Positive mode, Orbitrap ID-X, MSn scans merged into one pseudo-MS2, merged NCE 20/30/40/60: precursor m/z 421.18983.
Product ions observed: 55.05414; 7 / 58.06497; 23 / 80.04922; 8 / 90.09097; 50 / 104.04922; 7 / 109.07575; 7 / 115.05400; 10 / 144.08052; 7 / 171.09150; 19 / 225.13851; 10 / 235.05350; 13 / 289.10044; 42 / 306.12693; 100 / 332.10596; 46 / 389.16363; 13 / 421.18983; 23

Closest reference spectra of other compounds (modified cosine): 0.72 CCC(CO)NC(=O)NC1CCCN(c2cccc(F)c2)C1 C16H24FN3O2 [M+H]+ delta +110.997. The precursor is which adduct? [M+H]+. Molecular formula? C20H28N4O4S. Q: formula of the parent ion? C20H29N4O4S+. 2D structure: COCCCNC(=O)NC1CCN(C2=NS(=O)(=O)C(c3ccccc3)=C2C)CC1. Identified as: 1-(3-METHOXYPROPYL)-3-[1-(4-METHYL-1,1-DIOXIDO-5-PHENYL-3-ISOTHIAZOLYL)-4-PIPERIDINYL]UREA.
